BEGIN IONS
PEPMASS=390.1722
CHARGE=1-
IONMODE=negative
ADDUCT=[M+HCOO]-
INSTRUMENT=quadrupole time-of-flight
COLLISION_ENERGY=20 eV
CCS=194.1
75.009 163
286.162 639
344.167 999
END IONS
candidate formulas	C20H24FNO3 (-0.1 ppm), C18H24ClN5 (+5.7 ppm), C13H27N7S2 (-8.5 ppm); 42 CHNOPSFCl formulas within 10 ppm
formula	C20H24FNO3
fragments	344.167 C20H23FNO3-; 286.162 C18H21FNO-
neutral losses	CH2O2 (formic acid from the adduct) to 344.167
groups	amide; alcohol; benzene ring; aryl fluoride
smiles	Cc1cc(C)cc(OCC(=O)NCC(CO)Cc2ccc(F)cc2)c1
